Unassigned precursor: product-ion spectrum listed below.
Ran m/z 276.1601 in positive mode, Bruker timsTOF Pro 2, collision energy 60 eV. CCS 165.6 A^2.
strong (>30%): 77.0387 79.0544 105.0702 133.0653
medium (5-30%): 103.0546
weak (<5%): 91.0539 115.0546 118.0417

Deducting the [M+H]+ adduct from the precursor gives 276.1601 - 1.0073 = 275.1528 Da.
At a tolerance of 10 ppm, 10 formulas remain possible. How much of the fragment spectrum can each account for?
C9H21N7OS 0.0 ppm, 44%
C16H21NO3 +2.5 ppm, 99%
C14H18FN5 -6.5 ppm, 56%
C9H18FN7O2 +8.1 ppm, 45%
Fragments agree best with C16H21NO3, which has 7 rings plus double bonds and a +2.5 ppm error.
The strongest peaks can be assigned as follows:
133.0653 C9H9O+, loss of C7H13NO2
115.0546 C9H7+, loss of C7H15NO3
105.0702 C8H9+, loss of C8H13NO3
103.0546 C8H7+, loss of C8H15NO3
79.0544 C6H7+, loss of C10H15NO3
77.0387 C6H5+, loss of C10H17NO3; phenyl
Our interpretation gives 2-(2,3-dihydro-1-benzofuran-5-yl)-1-(2,5-dimethylmorpholin-4-yl)ethan-1-one (C16H21NO3): CC1CN(C(=O)Cc2ccc3c(c2)CCO3)C(C)CO1
A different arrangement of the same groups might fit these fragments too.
